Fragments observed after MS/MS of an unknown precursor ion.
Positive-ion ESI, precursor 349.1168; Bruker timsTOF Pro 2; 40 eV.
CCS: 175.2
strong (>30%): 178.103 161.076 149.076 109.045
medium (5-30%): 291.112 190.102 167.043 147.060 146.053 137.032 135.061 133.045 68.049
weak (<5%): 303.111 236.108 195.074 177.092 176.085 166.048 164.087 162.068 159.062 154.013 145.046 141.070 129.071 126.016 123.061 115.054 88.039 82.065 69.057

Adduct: [M+H]+
Formula: C15H16F4N2O3
Smiles: O=C(CO)N1CCC(c2ccc(F)cc2)C(NC(=O)C(F)(F)F)C1
Name: 2,2,2-trifluoro-N-[4-(4-fluorophenyl)-1-(2-hydroxyacetyl)piperidin-3-yl]acetamide
